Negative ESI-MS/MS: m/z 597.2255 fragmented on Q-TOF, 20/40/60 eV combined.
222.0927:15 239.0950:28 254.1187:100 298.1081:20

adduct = [2M-H]-
neutral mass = 299.1158
formula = C17H17NO4
fragments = 298.1081 C17H16NO4-, 254.1187 C16H16NO2-, 222.0927 C15H12NO-
rdbe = 10
smiles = COC(C(=O)Nc1cccc(CC(=O)O)c1)c1ccccc1
